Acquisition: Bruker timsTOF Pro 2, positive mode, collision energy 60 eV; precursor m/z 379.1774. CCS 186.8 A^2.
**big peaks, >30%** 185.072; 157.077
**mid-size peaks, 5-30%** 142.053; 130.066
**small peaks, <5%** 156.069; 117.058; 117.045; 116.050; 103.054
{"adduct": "[M+H]+", "neutral_mass": "378.1692", "candidate_formulas": "C16H25F3N4OS (0.0 ppm), C14H28ClN6O2P (+0.4 ppm), C21H22N4O3 (+2.5 ppm); 85 CHNOPSFCl formulas within 10 ppm", "formula": "C21H22N4O3", "smiles": "Cc1nc2ccc(C(=O)Nc3ccc(OCC(=O)N(C)C)cc3)cc2nc1C"}
